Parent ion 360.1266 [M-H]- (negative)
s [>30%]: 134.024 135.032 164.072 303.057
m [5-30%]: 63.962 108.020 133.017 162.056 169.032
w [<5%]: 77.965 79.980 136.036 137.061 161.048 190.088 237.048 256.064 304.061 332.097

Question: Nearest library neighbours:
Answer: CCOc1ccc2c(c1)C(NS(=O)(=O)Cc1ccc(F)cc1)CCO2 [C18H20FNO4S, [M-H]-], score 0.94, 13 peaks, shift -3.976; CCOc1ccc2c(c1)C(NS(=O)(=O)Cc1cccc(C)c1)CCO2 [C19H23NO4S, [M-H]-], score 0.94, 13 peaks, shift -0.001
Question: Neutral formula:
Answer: C19H23NO4S
Question: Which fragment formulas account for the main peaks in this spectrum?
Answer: 303.057 C15H13NO4S-, 164.072 C9H10NO2-, 162.056 C9H8NO2-, 108.020 C6H4O2-, 63.962 O2S-
Question: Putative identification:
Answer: N-(6-ethoxy-3,4-dihydro-2H-1-benzopyran-4-yl)-1-(2-methylphenyl)methanesulfonamide
Question: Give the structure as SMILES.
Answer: CCOc1ccc2c(c1)C(NS(=O)(=O)Cc1ccccc1C)CCO2
Question: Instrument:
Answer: Bruker timsTOF Pro 2
Question: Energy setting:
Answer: 40 eV
Question: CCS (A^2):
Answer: 184.5
